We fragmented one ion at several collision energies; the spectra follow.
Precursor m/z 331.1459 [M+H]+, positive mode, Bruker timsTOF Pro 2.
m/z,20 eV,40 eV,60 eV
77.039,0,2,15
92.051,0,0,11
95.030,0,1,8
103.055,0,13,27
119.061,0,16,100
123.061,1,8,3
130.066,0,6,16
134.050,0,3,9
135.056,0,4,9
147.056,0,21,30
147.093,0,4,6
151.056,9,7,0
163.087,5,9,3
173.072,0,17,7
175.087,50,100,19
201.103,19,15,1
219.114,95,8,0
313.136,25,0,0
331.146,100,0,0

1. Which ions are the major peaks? 313.136 C18H18FN2O2+
2. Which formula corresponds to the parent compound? C18H19FN2O3
3. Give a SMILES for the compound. CCn1c(=O)n(CC(O)COc2ccccc2F)c2ccccc21
